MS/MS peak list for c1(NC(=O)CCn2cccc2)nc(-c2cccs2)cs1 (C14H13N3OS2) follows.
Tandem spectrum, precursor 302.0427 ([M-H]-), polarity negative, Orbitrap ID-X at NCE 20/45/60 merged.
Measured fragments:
57.975   3% / 66.034   34% "C4H4N-" / 71.991   7% / 95.024   7% / 126.002   4% "C5H4NOS-"
162.067   19% / 179.981   7% "C7H4N2S2-" / 180.989   25% "C7H5N2S2-" / 235.000   13% "C10H7N2OS2-" / 302.042   100% "C14H12N3OS2-"
